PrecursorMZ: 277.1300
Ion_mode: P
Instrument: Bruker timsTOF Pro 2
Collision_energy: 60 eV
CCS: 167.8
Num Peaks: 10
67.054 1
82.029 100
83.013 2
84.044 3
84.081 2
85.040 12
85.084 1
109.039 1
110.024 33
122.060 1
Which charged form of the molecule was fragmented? [M+H]+. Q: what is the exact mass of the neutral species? 276.1222. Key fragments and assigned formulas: 110.024 C5H4NO2+; 85.040 C3H5N2O+; 84.044 C4H6NO+; 82.029 C4H4NO+. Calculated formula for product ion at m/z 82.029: C4H4NO+. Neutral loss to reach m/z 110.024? C8H13N3O. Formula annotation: C13H16N4O3. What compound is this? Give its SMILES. Cc1ncoc1C(=O)NC1CCCC1Oc1cn[nH]c1.
